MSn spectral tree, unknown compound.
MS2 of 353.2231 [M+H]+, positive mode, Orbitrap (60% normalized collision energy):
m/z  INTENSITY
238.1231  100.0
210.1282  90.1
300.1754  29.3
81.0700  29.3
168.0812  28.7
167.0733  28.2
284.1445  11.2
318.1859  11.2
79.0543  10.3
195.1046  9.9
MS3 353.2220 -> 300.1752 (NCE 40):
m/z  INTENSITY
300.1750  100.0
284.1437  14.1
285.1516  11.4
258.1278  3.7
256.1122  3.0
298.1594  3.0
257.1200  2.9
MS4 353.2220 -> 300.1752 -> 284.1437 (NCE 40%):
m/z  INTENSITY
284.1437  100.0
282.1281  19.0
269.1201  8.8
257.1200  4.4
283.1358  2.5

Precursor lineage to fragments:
C22H29N2O2+ -(H7NO2)-> C22H22N+ -(CH4)-> C21H18N+
{"formula": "C22H28N2O2", "name": "Grp94 Inhibitor-1", "smiles": "CC(C)c1ccc(-c2ccc(NC3CCC(O)CC3)c(C(N)=O)c2)cc1"}
